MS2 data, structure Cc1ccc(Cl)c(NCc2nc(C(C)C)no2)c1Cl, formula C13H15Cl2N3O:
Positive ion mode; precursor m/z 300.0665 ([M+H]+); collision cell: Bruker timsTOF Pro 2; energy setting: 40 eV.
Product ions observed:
**Low (0-5%)** 153.0331,116.0501 [C8H6N+],89.0393 [C7H5+]
**Mid (5-30%)** 125.0158 [C7H6Cl+],117.0578 [C8H7N+],152.0270 [C8H7ClN+]
**High (30-100%)** 188.0037 [C8H8Cl2N+]
Ion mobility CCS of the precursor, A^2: 165.3
